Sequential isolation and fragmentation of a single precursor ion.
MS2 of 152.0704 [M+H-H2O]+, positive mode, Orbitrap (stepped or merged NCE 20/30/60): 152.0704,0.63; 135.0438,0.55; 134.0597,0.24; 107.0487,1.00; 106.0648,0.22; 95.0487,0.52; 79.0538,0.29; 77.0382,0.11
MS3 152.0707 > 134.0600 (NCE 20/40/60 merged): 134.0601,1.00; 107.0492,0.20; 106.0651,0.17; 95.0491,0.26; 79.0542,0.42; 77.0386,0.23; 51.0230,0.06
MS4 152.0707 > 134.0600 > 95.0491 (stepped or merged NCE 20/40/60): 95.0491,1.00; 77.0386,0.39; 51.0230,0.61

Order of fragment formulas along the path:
C8H10NO2+ -(H2O)-> C8H8NO+ -(C2HN)-> C6H7O+
- Predicted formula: C8H11NO3
- Assigned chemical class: Phenols / Benzenediols
- Natural-product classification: Alkaloids / Tyrosine alkaloids
- Top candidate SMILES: NCC(O)c1ccc(O)c(O)c1
- Name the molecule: norepinephrine
